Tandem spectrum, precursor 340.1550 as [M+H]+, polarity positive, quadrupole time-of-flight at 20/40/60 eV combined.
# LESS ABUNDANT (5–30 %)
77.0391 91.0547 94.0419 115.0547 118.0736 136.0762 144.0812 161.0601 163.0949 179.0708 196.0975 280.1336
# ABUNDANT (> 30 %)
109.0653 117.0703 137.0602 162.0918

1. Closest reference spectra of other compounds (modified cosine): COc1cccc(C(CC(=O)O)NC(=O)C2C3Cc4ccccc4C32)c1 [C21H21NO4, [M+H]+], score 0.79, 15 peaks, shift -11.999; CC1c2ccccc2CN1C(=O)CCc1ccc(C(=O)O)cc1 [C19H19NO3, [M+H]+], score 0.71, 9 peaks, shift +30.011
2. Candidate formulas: C13H21N7O2S (-0.1 ppm), C20H21NO4 (+2.0 ppm), C8H21F4N7OS (+3.8 ppm), C18H18FN5O (-5.4 ppm), C14H30NO2PS2 (+6.4 ppm); 46 CHNOPSFCl formulas within 10 ppm
3. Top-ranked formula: C20H21NO4
4. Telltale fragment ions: 91.0547 = benzyl/tropylium
5. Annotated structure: O=C(NC(CC(=O)O)c1cccc(OC)c1)C1CCc2ccccc21
